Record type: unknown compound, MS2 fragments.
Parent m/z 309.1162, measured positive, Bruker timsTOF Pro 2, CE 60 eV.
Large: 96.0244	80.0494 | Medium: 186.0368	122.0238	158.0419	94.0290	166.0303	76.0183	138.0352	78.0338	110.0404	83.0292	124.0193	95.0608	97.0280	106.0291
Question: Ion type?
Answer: [M+H]+
Question: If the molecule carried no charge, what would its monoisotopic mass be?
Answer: 308.1085
Question: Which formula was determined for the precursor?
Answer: C14H15F2N4O2+
Question: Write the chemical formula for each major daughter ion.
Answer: 186.0368 C8H6F2NO2+, 122.0238 C6H4NO2+, 80.0494 C5H6N+
Question: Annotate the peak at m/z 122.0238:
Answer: C6H4NO2+
Question: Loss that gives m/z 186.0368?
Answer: C6H9N3
Question: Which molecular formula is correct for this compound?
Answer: C14H14F2N4O2
Question: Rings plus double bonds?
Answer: 9
Question: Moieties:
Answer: amide; pyridine; pyrazole
Question: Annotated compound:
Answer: 2-(2,2-difluoroethoxy)-3-{1H,4H,5H,6H,7H-pyrazolo[4,3-c]pyridine-5-carbonyl}pyridine
Question: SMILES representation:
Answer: O=C(c1cccnc1OCC(F)F)N1CCc2[nH]ncc2C1
